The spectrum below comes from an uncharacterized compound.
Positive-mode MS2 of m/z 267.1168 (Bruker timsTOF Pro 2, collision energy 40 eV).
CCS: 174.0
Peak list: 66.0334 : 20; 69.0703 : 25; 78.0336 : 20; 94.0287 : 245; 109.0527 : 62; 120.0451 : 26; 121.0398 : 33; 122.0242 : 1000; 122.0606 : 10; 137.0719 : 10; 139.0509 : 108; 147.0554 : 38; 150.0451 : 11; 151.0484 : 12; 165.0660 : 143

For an [M+H]+ ion, the uncharged species has mass 267.1168 - 1.0073 = 266.1095 Da.
20 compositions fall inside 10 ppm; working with C13H18N2O2S (+2.3 ppm; RDBE 6).
Main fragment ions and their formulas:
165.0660 C8H9N2O2+, loss of C5H10S
147.0554 C8H7N2O+, loss of C5H12OS
139.0509 C6H7N2O2+, loss of C7H12S
122.0242 C6H4NO2+, loss of C7H15NS
121.0398 C6H5N2O+, loss of C7H14OS
94.0287 C5H4NO+, loss of C8H15NOS
Likely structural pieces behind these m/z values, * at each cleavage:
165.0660 *CCNC(=O)c1ccc(O)nc1
147.0554 *CCNC(=O)c1ccc(*)nc1
139.0509 *NC(=O)c1ccc(O)nc1
122.0242 *C(=O)c1ccc(O)nc1
Which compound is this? N-[2-(cyclopentylsulfanyl)ethyl]-6-hydroxypyridine-3-carboxamide, C13H18N2O2S, SMILES O=C(NCCSC1CCCC1)c1ccc(O)nc1.
